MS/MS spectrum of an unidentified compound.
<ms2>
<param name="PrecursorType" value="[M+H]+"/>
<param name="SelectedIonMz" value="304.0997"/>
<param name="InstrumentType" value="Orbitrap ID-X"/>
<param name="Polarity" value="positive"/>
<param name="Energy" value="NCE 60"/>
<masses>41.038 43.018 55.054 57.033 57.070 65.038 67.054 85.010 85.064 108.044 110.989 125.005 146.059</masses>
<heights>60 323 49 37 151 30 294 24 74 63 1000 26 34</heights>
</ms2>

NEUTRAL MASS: 303.0929
PRECURSOR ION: C16H18NO3S+
FRAGMENTS: 110.989 C5H3OS+; 67.054 C5H7+; 43.018 C2H3O+
DIAGNOSTIC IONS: 57.070 = butyl cation
FORMULA: C16H17NO3S
RDBE: 9
GROUPS: amide; benzene ring; thiophene
SMILES: s1cccc1C(=O)Nc1ccc(OCC2CCCO2)cc1
